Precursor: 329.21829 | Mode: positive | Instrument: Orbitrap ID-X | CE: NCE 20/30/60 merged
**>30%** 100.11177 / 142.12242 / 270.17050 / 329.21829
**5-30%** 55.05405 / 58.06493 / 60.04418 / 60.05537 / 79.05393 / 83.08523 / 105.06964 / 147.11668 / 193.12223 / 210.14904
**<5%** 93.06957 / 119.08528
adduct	[M+H]+
neutral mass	328.2111
formula	C15H28N4O4
fragments	270.17050 C14H24NO4+; 142.12242 C8H16NO+; 100.11177 C6H14N+; 83.08523 C6H11+; 60.05537 CH6N3+; 60.04418 C2H6NO+; 58.06493 C3H8N+; 55.05405 C4H7+
class	Carboxylic acids and derivatives / Amino acids, peptides, and analogues
smiles	CCC(CC)C(NC(C)=O)C1C(N=C(N)N)CC(C(=O)O)C1O
name	Peramivir
